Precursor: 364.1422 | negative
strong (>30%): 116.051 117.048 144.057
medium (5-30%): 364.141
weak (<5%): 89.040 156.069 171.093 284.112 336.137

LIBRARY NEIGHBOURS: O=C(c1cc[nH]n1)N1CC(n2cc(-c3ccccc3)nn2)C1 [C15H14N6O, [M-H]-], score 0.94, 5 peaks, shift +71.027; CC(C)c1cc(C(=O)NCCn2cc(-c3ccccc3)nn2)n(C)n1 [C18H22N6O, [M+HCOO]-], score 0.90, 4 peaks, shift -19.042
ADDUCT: [M-H]-
FORMULA: C19H19N5O3
FRAGMENTS: 144.057 C8H6N3-
GROUPS: amide; benzene ring; furan
SMILES: CC(NC(=O)c1ccoc1)C(=O)N1CC(n2cc(-c3ccccc3)nn2)C1
NAME: N-{1-oxo-1-[3-(4-phenyl-1H-1,2,3-triazol-1-yl)azetidin-1-yl]propan-2-yl}furan-3-carboxamide
INSTRUMENT: Bruker timsTOF Pro 2
COLLISION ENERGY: 20/40/60 eV combined
CCS: 186.9
